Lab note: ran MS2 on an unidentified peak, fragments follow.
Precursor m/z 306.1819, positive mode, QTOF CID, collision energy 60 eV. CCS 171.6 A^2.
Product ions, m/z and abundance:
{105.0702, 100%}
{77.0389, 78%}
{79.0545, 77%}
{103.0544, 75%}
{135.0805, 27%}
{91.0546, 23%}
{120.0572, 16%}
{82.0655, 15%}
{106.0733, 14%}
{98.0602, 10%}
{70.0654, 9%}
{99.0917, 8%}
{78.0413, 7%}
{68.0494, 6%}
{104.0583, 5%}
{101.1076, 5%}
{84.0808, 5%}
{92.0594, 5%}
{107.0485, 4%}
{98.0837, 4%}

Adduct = [M+H]+
Formula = C16H23N3O3
Name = 4-[2-(2-ethylphenoxy)acetyl]-1,4-diazepane-1-carboxamide
Smiles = CCc1ccccc1OCC(=O)N1CCCN(C(N)=O)CC1
